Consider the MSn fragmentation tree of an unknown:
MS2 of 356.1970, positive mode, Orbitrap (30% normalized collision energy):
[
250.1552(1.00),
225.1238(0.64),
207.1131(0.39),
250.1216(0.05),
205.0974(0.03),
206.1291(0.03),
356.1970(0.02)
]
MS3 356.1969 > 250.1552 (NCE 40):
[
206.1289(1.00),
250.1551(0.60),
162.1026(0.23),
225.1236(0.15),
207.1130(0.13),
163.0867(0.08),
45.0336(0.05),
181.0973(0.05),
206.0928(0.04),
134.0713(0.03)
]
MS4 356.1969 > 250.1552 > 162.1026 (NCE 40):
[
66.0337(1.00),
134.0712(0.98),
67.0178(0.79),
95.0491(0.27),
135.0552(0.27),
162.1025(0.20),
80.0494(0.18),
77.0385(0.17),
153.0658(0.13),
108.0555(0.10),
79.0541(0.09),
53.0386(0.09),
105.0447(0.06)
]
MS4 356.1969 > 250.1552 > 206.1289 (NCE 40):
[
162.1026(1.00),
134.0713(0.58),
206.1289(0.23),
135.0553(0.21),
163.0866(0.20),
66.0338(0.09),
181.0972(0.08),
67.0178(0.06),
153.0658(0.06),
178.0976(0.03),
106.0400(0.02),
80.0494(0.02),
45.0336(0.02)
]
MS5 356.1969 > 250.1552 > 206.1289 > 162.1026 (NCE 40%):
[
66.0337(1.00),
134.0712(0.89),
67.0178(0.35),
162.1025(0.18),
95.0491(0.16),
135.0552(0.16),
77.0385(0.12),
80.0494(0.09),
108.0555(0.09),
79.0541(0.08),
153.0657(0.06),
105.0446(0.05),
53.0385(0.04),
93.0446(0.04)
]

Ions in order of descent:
C20H26N3O3+ -(C7H6O)-> C13H20N3O2+ -(C4H8O2)-> C9H12N3+
C20H26N3O3+ -(C7H6O)-> C13H20N3O2+ -(C2H4O)-> C11H16N3O+ -(C2H4O)-> C9H12N3+
Q: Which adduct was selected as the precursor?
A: [M+H]+
Q: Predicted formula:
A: C20H25N3O3
Q: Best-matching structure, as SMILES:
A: CCn1nc(C(=O)N2CCOc3ccccc3C2)c2c1C(C)OC(C)C2
